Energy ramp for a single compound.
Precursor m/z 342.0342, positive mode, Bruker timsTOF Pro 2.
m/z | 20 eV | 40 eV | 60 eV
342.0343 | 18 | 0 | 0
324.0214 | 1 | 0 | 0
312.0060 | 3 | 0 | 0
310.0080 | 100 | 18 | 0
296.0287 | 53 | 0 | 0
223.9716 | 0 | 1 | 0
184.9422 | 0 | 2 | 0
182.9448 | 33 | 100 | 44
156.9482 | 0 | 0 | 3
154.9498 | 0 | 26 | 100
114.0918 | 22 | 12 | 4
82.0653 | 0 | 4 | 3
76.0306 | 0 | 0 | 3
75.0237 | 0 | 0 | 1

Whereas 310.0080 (C13H13BrNO3+) is the most intense fragment under gentle conditions, 154.9498 (C6H4Br+) prevails under harsh ones.
{"adduct": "[M+H]+", "fragments": "310.0080 C13H13BrNO3+; 296.0287 C13H15BrNO2+; 182.9448 C7H4BrO+; 154.9498 C6H4Br+; 114.0918 C6H12NO+", "formula": "C14H16BrNO4", "smiles": "COCC1(C(=O)O)CCCN1C(=O)c1cccc(Br)c1"}
